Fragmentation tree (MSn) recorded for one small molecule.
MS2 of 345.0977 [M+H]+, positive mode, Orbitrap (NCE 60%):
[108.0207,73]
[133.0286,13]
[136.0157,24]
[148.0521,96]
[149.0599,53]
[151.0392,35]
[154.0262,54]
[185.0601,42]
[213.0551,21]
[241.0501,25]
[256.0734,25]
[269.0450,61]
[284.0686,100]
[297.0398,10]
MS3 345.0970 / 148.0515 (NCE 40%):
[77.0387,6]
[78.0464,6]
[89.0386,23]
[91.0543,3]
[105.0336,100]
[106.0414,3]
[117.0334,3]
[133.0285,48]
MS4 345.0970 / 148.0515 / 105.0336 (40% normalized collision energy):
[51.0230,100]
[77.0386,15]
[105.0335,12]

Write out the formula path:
C18H17O7+, minus C9H9O5 gives C9H8O2+, minus C2H3O gives C7H5O+
formula: C18H16O7
class: Phenylpropanoids and polyketides > Flavonoids > O-methylated flavonoids
np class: Shikimates and Phenylpropanoids > Flavonoids
smiles: COc1ccc(-c2cc(=O)c3c(O)c(OC)c(OC)cc3o2)cc1O
name: Eupatorin
